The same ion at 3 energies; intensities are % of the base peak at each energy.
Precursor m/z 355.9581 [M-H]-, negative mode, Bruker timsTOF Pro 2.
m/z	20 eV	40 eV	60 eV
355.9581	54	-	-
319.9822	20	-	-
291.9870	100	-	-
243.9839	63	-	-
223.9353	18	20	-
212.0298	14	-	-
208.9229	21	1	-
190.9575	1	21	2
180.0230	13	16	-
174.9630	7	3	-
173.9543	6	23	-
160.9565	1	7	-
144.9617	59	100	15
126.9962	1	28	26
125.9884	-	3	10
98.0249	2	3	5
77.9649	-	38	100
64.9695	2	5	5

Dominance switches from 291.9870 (C10H11ClNO3S2-) to 77.9649 (NO2S-) across the collision energy range.
{"fragments": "319.9822 C11H11ClNO4S2-; 291.9870 C10H11ClNO3S2-; 243.9839 C9H7ClNO3S-; 223.9353 C6H4Cl2NO2S-; 208.9229 C6H3Cl2O2S-; 144.9617 C6H3Cl2-; 77.9649 NO2S-", "formula": "C11H13Cl2NO4S2", "smiles": "CSCCC(NS(=O)(=O)c1c(Cl)cccc1Cl)C(=O)O"}
